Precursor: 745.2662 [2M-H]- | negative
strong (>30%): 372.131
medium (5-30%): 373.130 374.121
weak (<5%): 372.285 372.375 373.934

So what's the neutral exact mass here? 373.1384. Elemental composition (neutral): C15H21F2N5O2S. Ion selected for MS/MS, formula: C30H41F4N10O4S2-. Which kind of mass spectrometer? Bruker timsTOF Pro 2. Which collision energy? 20 eV. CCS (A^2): 268.7.
